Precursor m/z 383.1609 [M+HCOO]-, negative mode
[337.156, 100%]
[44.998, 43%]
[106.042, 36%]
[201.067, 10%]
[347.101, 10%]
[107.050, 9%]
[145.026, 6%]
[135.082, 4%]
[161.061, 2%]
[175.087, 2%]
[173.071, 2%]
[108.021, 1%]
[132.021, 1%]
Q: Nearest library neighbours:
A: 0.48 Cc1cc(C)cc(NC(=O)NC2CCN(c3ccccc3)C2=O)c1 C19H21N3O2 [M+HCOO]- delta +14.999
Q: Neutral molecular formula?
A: C20H22N2O3
Q: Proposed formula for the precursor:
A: C21H23N2O5-
Q: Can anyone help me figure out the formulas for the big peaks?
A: 337.156 C20H21N2O3-; 201.067 C11H9N2O2-; 106.042 C7H6O-
Q: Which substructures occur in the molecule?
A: amide; lactam; benzene ring
Q: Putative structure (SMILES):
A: CCOc1ccc(CC(=O)Nc2cccc(N3CCCC3=O)c2)cc1
Q: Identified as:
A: 2-(4-ethoxyphenyl)-N-[3-(2-oxopyrrolidin-1-yl)phenyl]acetamide
Q: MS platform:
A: Orbitrap ID-X, MSn scans merged into one pseudo-MS2
Q: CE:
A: NCE 15/20/40/60 merged
